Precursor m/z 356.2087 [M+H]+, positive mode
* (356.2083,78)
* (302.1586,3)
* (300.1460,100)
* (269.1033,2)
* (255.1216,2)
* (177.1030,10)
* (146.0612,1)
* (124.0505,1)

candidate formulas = C16H34FNO2S2 (-0.2 ppm), C19H25N5O2 (+1.7 ppm), C12H30FN7S2 (+7.3 ppm), C11H26FN7O5 (+9.8 ppm); 34 CHNOPSFCl formulas within 10 ppm
formula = C19H25N5O2
fragments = 300.1460 C15H18N5O2+, 177.1030 C10H13N2O+
neutral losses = C4H8 (butene) to 300.1460
groups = lactam; pyridine
name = (4S,5R)-1-methyl-4-({[6-(2-methylpropoxy)pyrazin-2-yl]amino}methyl)-5-(pyridin-3-yl)pyrrolidin-2-one
smiles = CC(C)COc1cncc(NCC2CC(=O)N(C)C2c2cccnc2)n1
instrument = Bruker timsTOF Pro 2
collision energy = 20 eV
ccs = 190.0
